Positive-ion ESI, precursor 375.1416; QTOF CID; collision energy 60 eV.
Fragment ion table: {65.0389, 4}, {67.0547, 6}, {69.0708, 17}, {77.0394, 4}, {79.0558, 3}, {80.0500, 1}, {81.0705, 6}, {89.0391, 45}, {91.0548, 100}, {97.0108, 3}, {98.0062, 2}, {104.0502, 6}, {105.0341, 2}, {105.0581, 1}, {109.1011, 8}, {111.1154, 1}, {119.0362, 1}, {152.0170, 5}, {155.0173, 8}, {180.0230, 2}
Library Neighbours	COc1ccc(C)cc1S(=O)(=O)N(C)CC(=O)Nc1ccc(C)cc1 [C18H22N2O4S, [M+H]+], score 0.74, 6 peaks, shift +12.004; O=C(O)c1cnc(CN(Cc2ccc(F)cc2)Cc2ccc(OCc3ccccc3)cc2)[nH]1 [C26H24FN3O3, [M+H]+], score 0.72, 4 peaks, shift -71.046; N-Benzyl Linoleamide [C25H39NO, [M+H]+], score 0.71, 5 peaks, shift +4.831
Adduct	[M+H]+
Neutral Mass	374.1334
Candidate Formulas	C13H19FN6O6 (-1.8 ppm), C15H31ClO4S2 (-2.4 ppm), C16H26N2O4S2 (+2.5 ppm), C12H25F2N4O3PS (-2.6 ppm), C12H22F3N4O4P (+3.3 ppm); 115 CHNOPSFCl formulas within 10 ppm
Formula	C16H26N2O4S2
Fragments	155.0173 C7H7O2S+, 109.1011 C8H13+, 104.0502 C7H6N+, 91.0548 C7H7+, 89.0391 C7H5+, 81.0705 C6H9+, 69.0708 C5H9+, 67.0547 C5H7+
Smiles	CNS(=O)(=O)c1cccc(CNS(=O)(=O)CC2(C)CCCCC2)c1
